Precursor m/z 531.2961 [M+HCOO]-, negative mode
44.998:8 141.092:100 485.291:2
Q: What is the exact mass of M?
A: 486.2981
Q: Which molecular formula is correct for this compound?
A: C29H42O6
Q: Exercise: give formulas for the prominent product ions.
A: 141.092 C8H13O2-, 44.998 CHO2-
Q: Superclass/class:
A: Pregnane steroids
Q: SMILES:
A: CC12CCC(=O)C=C1CCC1C2C(O)CC2(C)C1CCC2(O)C(=O)COC(=O)CCC1CCCC1
Q: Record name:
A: Hydrocortisone cypionate
Q: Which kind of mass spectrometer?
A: Orbitrap ID-X, MSn scans merged into one pseudo-MS2
Q: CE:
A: merged NCE 15/20/40/60
